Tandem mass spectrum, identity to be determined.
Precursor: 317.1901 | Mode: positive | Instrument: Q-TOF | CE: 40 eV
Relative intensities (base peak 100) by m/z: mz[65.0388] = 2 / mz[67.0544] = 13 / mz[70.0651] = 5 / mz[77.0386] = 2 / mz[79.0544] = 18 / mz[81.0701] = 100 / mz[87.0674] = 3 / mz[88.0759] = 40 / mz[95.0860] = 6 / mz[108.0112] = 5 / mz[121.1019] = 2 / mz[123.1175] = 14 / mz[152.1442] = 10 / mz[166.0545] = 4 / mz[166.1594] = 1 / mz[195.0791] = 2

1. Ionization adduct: [M+H]+
2. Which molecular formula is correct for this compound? C15H28N2O3S
3. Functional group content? secondary amine; sulfonamide; morpholine
4. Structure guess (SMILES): O=S(=O)(CCNC1CCCC(C2CC2)C1)N1CCOCC1
5. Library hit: 3-cyclopropyl-N-[2-(morpholine-4-sulfonyl)ethyl]cyclohexan-1-amine
